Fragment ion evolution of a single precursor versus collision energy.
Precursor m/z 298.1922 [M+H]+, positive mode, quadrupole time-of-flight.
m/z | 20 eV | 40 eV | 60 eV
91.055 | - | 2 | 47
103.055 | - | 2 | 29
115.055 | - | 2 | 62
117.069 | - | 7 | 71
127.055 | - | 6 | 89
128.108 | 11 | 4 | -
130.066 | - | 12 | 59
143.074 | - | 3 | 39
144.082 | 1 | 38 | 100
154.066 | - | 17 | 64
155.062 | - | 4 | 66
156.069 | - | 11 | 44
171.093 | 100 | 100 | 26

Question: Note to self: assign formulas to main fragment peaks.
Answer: 171.093 C11H11N2+; 156.069 C10H8N2+; 155.062 C10H7N2+; 154.066 C11H8N+; 128.108 C7H14NO+; 91.055 C7H7+
Question: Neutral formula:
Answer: C18H23N3O
Question: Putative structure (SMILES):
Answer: C1C(C2CCOC2)CN1Cc1cn[nH]c1-c1cccc(C)c1
Question: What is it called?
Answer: 5-(3-methylphenyl)-4-{[3-(oxolan-3-yl)azetidin-1-yl]methyl}-1H-pyrazole
